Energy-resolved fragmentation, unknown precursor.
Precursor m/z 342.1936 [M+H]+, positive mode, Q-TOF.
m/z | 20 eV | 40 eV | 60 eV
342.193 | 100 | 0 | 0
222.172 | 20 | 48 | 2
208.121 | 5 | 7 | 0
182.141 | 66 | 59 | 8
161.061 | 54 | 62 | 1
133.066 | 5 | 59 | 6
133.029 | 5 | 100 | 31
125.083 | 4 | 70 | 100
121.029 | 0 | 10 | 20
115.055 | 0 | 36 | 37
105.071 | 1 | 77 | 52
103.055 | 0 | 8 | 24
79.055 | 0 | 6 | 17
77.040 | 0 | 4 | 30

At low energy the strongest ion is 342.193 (C18H24N5O2+), but at high energy 125.083 (C5H9N4+) outgrows it.
Q: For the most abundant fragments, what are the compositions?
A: 182.141 C8H16N5+, 161.061 C10H9O2+, 133.066 C9H9O+, 133.029 C8H5O2+, 125.083 C5H9N4+, 121.029 C7H5O2+, 115.055 C9H7+, 105.071 C8H9+
Q: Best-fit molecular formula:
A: C18H23N5O2
Q: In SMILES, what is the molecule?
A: C=CCOc1ccccc1C(=O)N1CCN(c2nnc(C)n2C)CC1
